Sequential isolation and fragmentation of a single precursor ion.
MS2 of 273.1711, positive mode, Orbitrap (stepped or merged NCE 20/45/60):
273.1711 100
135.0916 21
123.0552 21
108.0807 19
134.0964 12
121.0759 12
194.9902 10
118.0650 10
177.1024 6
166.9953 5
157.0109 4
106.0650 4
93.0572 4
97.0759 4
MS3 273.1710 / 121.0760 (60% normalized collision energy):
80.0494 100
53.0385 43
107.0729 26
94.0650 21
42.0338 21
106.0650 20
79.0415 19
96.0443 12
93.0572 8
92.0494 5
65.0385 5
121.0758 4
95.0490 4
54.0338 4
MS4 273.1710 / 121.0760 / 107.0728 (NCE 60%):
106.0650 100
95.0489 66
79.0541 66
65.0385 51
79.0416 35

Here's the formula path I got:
C15H21N4O+, minus C8H12N2O gives C7H9N2+, minus N gives C7H9N+
What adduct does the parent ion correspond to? [M+H]+. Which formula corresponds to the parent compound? C15H20N4O. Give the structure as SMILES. CCc1cnccc1C(C)NC(=O)c1cc(C)nn1C.
